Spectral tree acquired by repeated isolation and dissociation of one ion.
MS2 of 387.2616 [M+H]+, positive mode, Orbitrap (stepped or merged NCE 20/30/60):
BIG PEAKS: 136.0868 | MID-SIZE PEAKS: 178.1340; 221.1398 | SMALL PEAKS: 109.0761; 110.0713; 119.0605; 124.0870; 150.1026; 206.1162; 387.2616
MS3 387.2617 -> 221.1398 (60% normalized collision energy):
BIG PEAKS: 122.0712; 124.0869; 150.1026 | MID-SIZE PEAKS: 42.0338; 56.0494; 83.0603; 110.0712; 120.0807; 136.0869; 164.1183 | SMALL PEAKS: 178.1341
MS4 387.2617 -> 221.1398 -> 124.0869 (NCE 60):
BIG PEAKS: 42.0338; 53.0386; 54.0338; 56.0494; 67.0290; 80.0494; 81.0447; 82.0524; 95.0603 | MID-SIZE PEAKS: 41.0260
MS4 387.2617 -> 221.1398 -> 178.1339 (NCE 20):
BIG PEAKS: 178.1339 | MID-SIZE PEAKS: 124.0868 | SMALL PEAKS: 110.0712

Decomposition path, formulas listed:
C19H31N8O+ -(C8H14N4)-> C11H17N4O+ -(C5H7NO)-> C6H10N3+
C19H31N8O+ -(C8H14N4)-> C11H17N4O+ -(CHNO)-> C10H16N3+
Question: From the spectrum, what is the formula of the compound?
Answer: C19H30N8O
Question: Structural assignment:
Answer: Cc1cc(N2CCCC(NC(=O)N(C)Cc3cnc(N(C)C)nc3)C2)n(C)n1
